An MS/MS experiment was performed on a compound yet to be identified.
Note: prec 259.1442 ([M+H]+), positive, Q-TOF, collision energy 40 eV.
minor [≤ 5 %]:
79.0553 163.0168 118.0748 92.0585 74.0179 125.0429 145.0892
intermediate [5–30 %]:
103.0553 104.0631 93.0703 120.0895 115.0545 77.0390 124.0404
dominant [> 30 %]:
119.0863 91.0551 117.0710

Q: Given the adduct [M+H]+, what is the neutral mass? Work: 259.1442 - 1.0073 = 258.1369 Da.
My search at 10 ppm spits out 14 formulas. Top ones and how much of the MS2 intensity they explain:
C6H20FN6O2P -0.1 ppm, 90%
C15H18N2O2 +0.4 ppm, 93%
C8H15FN8O +6.3 ppm, 92%
Tie-break: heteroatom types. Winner C15H18N2O2 (+0.4 ppm, RDBE 8); runner-up C8H15FN8O needs more element kinds.
Explaining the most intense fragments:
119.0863 C9H11+, loss of C6H8N2O2
117.0710 C9H9+, loss of C6H10N2O2
104.0631 C8H8+, loss of C7H11N2O2
103.0553 C8H7+, loss of C7H12N2O2
91.0551 C7H7+, loss of C8H12N2O2; benzyl/tropylium
Assign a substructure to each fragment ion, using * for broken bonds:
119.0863 *Cc1ccccc1CC
117.0710 *Cc1ccccc1CC
104.0631 *c1ccccc1CC
103.0553 *c1ccccc1CC
The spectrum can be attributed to N-[(2-ethylphenyl)methyl]-2,5-dimethyl-1,3-oxazole-4-carboxamide, C15H18N2O2, CCc1ccccc1CNC(=O)c1nc(C)oc1C.
